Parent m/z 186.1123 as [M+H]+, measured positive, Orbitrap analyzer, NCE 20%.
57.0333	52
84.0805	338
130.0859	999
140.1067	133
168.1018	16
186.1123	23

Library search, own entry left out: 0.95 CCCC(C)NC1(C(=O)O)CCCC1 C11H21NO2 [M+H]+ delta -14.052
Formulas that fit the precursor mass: C9H15NO3 (-0.9 ppm)
What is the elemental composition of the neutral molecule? C9H15NO3
PRECURSOR_FORMULA: C9H16NO3+
Identify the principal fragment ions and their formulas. 140.1067 C8H14NO+, 130.0859 C6H12NO2+, 84.0805 C5H10N+, 57.0333 C3H5O+
Diagnostic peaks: 84.0805 = tetrahydropyridinium (piperidine type)
What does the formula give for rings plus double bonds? 3
SMILES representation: CCC(=O)N1CCCCC1C(=O)O
